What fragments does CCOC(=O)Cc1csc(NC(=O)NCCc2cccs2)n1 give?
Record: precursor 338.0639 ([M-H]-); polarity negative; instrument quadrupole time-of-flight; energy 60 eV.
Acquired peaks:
picco 65.0136: 0.047
picco 65.9983: 0.037
picco 68.9799: 0.134
picco 77.0145: 0.060
picco 83.9930: 0.093
picco 84.9752: 0.048
picco 96.9750: 0.170
picco 97.9945: 0.373
picco 106.0179: 0.158
picco 111.0025: 0.570
picco 111.9859: 0.399
picco 113.9774: 0.113
picco 133.0710: 0.034
picco 138.9974: 1.000
picco 158.0287: 0.072
picco 183.0075: 0.051
CCS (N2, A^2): 185.7
